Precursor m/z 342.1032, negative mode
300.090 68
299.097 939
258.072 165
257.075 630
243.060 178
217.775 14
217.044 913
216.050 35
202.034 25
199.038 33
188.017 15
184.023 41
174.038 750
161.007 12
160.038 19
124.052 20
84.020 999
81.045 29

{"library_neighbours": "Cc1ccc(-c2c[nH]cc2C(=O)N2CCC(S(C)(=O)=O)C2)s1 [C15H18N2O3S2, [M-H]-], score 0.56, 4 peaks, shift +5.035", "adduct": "[M-H]-", "candidate_formulas": "C16H17N5O2S (+0.5 ppm), C14H19FN3O4P (+2.2 ppm), C11H12F3N9O (-3.5 ppm), C13H19Cl2N7 (+7.5 ppm); 67 CHNOPSFCl formulas within 10 ppm", "formula": "C16H17N5O2S", "precursor_ion": "C16H16N5O2S-", "rdbe": "11", "smiles": "Cc1nc(-c2ccc(C(=O)NCCCn3cn[nH]c3=O)cc2)cs1", "instrument": "Bruker timsTOF Pro 2", "collision_energy": "40 eV", "ccs": "192.2"}
